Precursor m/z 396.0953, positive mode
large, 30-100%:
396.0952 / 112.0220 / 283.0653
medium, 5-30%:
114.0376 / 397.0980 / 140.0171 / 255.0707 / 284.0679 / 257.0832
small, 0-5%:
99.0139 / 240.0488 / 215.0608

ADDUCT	[M+H]+
FORMULA	C19H17N5OS2
RDBE	14
SMILES	CCc1ncc(C(=O)Nc2nc(-c3ccccc3)c(-c3nccn3C)s2)s1
NAME	2-ethyl-N-[5-(1-methyl-1H-imidazol-2-yl)-4-phenyl-1,3-thiazol-2-yl]-1,3-thiazole-5-carboxamide
INSTRUMENT	Bruker timsTOF Pro 2
COLLISION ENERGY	20/40/60 eV combined
CCS	199.1
